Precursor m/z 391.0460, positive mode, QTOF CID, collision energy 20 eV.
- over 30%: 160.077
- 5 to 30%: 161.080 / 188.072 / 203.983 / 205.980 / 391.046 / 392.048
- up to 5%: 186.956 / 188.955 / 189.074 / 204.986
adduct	[M+H]+
neutral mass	390.0379
formula	C18H16BrFN2O2
fragments	203.983 C7H8BrFN+, 188.072 C11H10NO2+
rdbe	11
smiles	COc1cccc2[nH]cc(CC(=O)NCc3cc(Br)ccc3F)c12
